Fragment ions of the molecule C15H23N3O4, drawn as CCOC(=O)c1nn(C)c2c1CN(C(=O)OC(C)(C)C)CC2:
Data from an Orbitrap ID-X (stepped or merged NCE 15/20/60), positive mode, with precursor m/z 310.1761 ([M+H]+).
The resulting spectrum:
dominant: [164.0818 [C8H10N3O+]; 226.0823 [C9H12N3O4+]; 254.1137 [C11H16N3O4+]]
intermediate: [137.0709 [C7H9N2O+]; 182.0925 [C8H12N3O2+]; 208.0719 [C9H10N3O3+]]
minor: [56.0494 [C3H6N+]; 107.0603 [C6H7N2+]; 109.0759 [C6H9N2+]; 135.0552 [C7H7N2O+]; 136.0869 [C7H10N3+]]
